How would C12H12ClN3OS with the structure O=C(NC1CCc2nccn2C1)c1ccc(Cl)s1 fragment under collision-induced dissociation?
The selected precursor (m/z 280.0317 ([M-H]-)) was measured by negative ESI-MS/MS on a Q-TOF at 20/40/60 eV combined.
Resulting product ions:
Dominant (>30%): 116.9575 [C4H2ClS-]; 80.9808 [C4HS-]; 280.0320 [C12H11ClN3OS-]. Intermediate (5-30%): 244.0553 [C12H10N3OS-].
